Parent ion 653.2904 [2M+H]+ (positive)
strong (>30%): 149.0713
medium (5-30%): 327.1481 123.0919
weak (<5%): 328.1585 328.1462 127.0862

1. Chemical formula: C14H22N4O3S
2. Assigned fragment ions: 327.1481 C14H23N4O3S+, 149.0713 C8H9N2O+, 127.0862 C6H11N2O+, 123.0919 C7H11N2+
3. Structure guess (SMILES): CS(=O)(=O)N1CCCC1CNC(=O)c1cnn2c1CCCC2
4. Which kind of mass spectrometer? Bruker timsTOF Pro 2
5. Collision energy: 60 eV
6. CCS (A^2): 242.9
